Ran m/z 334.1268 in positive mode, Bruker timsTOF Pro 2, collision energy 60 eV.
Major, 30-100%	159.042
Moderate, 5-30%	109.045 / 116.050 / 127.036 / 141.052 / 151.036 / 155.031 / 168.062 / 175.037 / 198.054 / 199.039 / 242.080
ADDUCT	[M+H]+
FORMULA	C15H18F3NO4
SMILES	COC(C(=O)N1CC(O)C(OC)C1)c1ccccc1C(F)(F)F
NAME	rac-1-[(3R,4R)-3-hydroxy-4-methoxypyrrolidin-1-yl]-2-methoxy-2-[2-(trifluoromethyl)phenyl]ethan-1-one
